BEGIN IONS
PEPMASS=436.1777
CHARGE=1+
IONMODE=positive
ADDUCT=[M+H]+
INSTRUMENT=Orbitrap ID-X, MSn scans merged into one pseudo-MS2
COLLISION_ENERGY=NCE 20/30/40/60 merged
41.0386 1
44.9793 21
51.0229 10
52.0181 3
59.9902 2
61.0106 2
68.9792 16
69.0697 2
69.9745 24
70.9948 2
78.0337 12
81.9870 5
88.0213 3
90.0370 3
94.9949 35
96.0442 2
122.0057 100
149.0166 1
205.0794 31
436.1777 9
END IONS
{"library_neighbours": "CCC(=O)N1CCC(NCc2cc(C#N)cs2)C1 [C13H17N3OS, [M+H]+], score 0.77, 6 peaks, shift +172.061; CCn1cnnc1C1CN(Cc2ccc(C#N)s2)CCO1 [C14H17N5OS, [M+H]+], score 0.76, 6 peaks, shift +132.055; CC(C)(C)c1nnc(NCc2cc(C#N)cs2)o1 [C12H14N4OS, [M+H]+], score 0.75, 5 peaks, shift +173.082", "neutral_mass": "435.1705", "candidate_formulas": "C21H24F3N5S (-0.1 ppm), C16H28F3NO9 (-2.7 ppm), C13H31FN5O6PS (-2.9 ppm); 82 CHNOPSFCl formulas within 5 ppm", "formula": "C21H24F3N5S", "fragments": "205.0794 C11H13N2S+, 122.0057 C6H4NS+, 94.9949 C5H3S+, 78.0337 C5H4N+, 51.0229 C4H3+", "smiles": "N#Cc1ccc(CN2CCC(N3CCN(c4cccc(C(F)(F)F)n4)CC3)CC2)s1"}
